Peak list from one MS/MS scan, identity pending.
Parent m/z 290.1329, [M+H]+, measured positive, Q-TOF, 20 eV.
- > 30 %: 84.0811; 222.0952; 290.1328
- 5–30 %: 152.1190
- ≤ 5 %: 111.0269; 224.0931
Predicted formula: C15H19N3OS
Any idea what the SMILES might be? O=C(CCc1ccsc1)N1CCCC(n2cccn2)C1
